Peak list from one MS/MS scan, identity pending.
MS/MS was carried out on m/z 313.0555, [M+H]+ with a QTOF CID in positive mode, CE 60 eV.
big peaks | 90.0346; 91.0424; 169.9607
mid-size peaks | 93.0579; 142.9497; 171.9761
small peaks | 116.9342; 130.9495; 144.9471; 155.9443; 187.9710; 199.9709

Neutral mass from [M+H]+: 313.0555 - 1.0073 = 312.0482 Da.
Allowing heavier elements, C13H17BrN2O2 fits at +2.8 ppm (RDBE 6).
Consistent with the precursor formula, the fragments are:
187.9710 C6H7BrNO+, loss of C7H11NO
171.9761 C6H7BrN+, loss of C7H11NO2
169.9607 C6H5BrN+, loss of C7H13NO2
93.0579 C6H7N+, loss of C7H11BrNO2
91.0424 C6H5N+, loss of C7H13BrNO2
90.0346 C6H4N+, loss of C7H14BrNO2
For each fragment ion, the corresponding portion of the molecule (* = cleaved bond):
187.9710 *c1cc(Br)cnc1OC
171.9761 *Cc1cc(Br)cnc1*
169.9607 *Cc1cc(Br)cnc1*
These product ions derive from COc1ncc(Br)cc1CN1CC2C(CO)C2C1, molecular formula C13H17BrN2O2.
